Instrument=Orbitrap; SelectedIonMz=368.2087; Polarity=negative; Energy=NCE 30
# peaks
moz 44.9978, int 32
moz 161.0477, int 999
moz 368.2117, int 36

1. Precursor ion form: [M-H]-
2. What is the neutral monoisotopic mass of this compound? 369.2165
3. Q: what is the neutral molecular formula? C20H27N5O2
4. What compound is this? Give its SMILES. O=C1CCc2cc(OCCCCc3nnnn3C3CCCCC3)ccc2N1
5. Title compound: cilostazol
